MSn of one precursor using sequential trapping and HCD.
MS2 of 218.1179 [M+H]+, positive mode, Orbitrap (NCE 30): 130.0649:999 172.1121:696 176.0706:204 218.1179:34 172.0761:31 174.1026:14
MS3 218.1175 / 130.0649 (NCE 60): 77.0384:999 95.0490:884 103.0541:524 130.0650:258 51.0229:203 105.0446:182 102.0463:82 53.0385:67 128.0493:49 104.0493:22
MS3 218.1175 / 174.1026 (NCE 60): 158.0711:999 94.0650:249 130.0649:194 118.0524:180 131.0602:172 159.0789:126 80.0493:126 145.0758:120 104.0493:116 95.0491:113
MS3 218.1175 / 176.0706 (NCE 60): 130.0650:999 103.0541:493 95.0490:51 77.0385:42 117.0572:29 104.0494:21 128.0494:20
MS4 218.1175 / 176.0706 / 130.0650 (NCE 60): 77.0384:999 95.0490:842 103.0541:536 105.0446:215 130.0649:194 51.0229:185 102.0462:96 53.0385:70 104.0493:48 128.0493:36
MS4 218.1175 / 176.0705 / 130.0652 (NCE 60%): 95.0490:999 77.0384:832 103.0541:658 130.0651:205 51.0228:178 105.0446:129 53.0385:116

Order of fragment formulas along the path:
C13H16NO2+, minus C4H8O2 gives C9H8N+
C13H16NO2+, minus CH2NO gives C12H14O+
C13H16NO2+, minus C3H6 gives C10H10NO2+, minus CH2O2 gives C9H8N+
C13H16NO2+, minus C3H6 gives C10H10NO2+, minus CH2O2 gives C9H8N+
1. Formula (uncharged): C13H15NO2
2. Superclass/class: Organoheterocyclic compounds > Indoles and derivatives
3. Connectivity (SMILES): CC(C)n1cc(CC(=O)O)c2ccccc21
